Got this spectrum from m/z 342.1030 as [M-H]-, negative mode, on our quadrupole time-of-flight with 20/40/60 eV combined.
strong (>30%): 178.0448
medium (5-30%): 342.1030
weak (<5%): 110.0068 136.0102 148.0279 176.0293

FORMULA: C16H17N5O2S
FRAGMENTS: 178.0448 C8H8N3S-, 176.0293 C8H6N3S-
GROUPS: amide, methoxy, pyridine, thiophene, pyrimidine
SMILES: COc1ccnc(CNC(=O)c2sc3nc(C)nc(N)c3c2C)c1
